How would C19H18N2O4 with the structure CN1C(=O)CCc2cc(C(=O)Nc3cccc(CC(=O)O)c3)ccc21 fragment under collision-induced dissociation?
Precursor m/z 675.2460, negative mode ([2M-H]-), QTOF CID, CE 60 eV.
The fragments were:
DOMINANT (30-100%): 291.114, 293.131. INTERMEDIATE (5-30%): 265.136. MINOR (0-5%): 129.034, 158.063, 160.078, 160.083, 263.118.
CCS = 257.6
